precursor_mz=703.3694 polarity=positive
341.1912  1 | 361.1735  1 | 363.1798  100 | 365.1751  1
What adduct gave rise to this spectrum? [2M+Na]+. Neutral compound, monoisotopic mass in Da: 340.1899. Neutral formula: C19H24N4O2. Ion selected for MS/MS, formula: C38H48N8NaO4+. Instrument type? Bruker timsTOF Pro 2. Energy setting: 40 eV. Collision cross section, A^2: 254.4.
